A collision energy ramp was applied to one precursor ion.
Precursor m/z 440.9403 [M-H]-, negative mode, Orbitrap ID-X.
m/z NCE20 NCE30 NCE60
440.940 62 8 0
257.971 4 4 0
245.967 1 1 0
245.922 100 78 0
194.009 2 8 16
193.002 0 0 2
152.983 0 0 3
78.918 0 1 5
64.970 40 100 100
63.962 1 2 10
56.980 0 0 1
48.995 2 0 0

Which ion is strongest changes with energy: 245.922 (C7H5BrNO2S-) at the low end, 64.970 (HO2S-) at the high end.
- Write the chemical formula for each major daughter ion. 245.922 C7H5BrNO2S-, 194.009 C9H8NS2-, 64.970 HO2S-
- What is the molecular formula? C16H15BrN2O2S3
- Suggested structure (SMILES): N(Cc1ccc(Br)cc1)S(=O)(=O)c1cc(-c2csc(C)n2)sc1C
